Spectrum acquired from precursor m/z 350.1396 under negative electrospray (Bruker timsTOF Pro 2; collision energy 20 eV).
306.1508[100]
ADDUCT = [M-H]-
CANDIDATE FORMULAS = C21H21NO4 (-0.5 ppm), C12H23FN5O4P (-0.8 ppm), C16H21F4NO3 (+3.2 ppm), C14H26NO7P (+6.2 ppm), C19H18FN5O (-7.6 ppm); 59 CHNOPSFCl formulas within 10 ppm
FORMULA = C21H21NO4
PRECURSOR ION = C21H20NO4-
NAME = 5-[(5-methyl-2-phenylmorpholin-4-yl)methyl]-1-benzofuran-2-carboxylic acid
SMILES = CC1COC(c2ccccc2)CN1Cc1ccc2oc(C(=O)O)cc2c1
